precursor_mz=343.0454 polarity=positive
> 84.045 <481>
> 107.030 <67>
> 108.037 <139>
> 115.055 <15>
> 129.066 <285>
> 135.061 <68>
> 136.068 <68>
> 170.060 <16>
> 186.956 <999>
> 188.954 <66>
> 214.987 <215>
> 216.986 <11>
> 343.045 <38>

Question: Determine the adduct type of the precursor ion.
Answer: [M+H]+
Question: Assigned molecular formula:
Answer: C14H16BrFN2O2
Question: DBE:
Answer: 7
Question: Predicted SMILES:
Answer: CCC(NC(=O)C1CCC(=O)N1)c1cc(F)cc(Br)c1
Question: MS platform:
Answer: Bruker timsTOF Pro 2
Question: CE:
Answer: 20/40/60 eV combined
Question: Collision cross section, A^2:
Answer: 181.1
